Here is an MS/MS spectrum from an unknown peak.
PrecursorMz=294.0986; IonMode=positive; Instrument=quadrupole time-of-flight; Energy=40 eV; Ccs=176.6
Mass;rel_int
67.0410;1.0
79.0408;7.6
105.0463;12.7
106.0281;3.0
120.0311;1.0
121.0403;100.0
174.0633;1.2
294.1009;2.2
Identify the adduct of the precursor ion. [M+H]+
MolecularFormula: C15H11N5O2
Assigned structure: n1c(-c2ccncc2)noc1-c1cc(C)nc2onc(C)c12
Identity: 4-(5-{3,6-dimethyl-[1,2]oxazolo[5,4-b]pyridin-4-yl}-1,2,4-oxadiazol-3-yl)pyridine
